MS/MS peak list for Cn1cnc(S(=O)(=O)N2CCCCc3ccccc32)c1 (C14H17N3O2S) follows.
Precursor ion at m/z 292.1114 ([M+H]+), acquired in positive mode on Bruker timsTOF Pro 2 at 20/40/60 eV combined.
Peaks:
strong (>30%): 118.0653 [C8H8N+] 132.0811 [C9H10N+] 147.1046 [C10H13N+]
medium (5-30%): 119.0728 [C8H9N+] 146.0968 [C10H12N+] 292.1114 [C14H18N3O2S+]
weak (<5%): 83.0607 [C4H7N2+] 91.0546 [C7H7+] 117.0576 [C8H7N+] 130.0675 131.0735 [C9H9N+]
